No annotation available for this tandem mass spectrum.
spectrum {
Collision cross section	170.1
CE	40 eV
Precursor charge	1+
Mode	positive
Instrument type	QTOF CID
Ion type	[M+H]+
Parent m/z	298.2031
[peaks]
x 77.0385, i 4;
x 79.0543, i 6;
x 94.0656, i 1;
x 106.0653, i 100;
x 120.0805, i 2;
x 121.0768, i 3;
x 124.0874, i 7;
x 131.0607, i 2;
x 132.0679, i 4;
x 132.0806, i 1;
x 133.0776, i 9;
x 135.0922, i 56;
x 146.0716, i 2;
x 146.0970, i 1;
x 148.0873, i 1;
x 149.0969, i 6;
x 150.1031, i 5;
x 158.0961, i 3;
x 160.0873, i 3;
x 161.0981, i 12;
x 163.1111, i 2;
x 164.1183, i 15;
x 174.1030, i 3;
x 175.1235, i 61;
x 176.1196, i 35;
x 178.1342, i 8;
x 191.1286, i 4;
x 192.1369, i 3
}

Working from [M+H]+: M = 298.2031 - 1.0073 = 297.1958 Da.
Only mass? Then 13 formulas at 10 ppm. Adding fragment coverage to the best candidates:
C17H23N5 +1.6 ppm, 95%
C14H24FN5O -2.2 ppm, 93%
C16H28ClN3 -4.5 ppm, 75%
C14H27N5S -9.7 ppm, 95%
Result: C17H23N5 (+1.6 ppm, RDBE 9). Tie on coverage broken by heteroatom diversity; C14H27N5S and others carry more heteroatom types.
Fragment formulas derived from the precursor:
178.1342 C10H16N3+, loss of C7H8N2
176.1196 C10H14N3+, loss of C7H10N2
175.1235 C11H15N2+, loss of C6H9N3
164.1183 C9H14N3+, loss of C8H10N2
149.0969 C8H11N3+, loss of C9H13N2
135.0922 C8H11N2+, loss of C9H13N3
133.0776 C8H9N2+, loss of C9H15N3
124.0874 C6H10N3+, loss of C11H14N2
106.0653 C7H8N+, loss of C10H16N4
The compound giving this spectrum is N,N-dimethyl-6-{1-[(3-methylpyridin-2-yl)methyl]pyrrolidin-2-yl}pyridazin-3-amine, C17H23N5, SMILES Cc1cccnc1CN1CCCC1c1ccc(N(C)C)nn1.
